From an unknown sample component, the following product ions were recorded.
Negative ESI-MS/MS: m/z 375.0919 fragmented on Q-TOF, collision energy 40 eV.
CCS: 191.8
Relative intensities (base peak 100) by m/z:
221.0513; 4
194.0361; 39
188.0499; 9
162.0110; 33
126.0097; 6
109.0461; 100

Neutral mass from [M-H]-: 375.0919 + 1.0073 = 376.0992 Da.
At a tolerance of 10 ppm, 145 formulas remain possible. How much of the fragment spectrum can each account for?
C19H18ClFN2O3 +0.5 ppm, 100%
C10H14F2N10O2S +0.5 ppm, 100%
C20H16N4O2S -0.6 ppm, 100%
C20H13F5N2 -1.9 ppm, 100%
C17H14F2N4O4 +2.3 ppm, 100%
In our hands C19H18ClFN2O3 and C20H13F5N2 covered the product ions equally; we went with C19H18ClFN2O3 (+0.5 ppm, RDBE 11).
Peak-by-peak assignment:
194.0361 C10H9ClNO-, loss of C9H8FNO2
162.0110 C9H5ClN-, loss of C10H12FNO3
126.0097 C6H5ClN-, loss of C13H12FNO3
109.0461 C7H6F-, loss of C12H11ClN2O3
Interpreted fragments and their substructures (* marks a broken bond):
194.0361 *C1CCN(c2ccccc2Cl)C1=O
126.0097 *N(*)c1ccccc1Cl
109.0461 *Cc1ccc(*)cc1F
Pretty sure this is 4-({[1-(2-chlorophenyl)-2-oxopyrrolidin-3-yl](methyl)amino}methyl)-3-fluorobenzoic acid, C19H18ClFN2O3, SMILES CN(Cc1ccc(C(=O)O)cc1F)C1CCN(c2ccccc2Cl)C1=O.
